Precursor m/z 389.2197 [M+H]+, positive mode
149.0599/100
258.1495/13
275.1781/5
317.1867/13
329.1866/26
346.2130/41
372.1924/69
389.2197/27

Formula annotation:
C20H28N4O4
In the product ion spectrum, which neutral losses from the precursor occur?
H3N (ammonia) to 372.1924; CHNO (isocyanic acid) to 346.2130
Proposed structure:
COc1cc(C)ccc1C(=O)N1CCC2(NC(=O)CCNC(N)=O)CCCC12
Instrument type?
Orbitrap ID-X
Collision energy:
NCE 20%
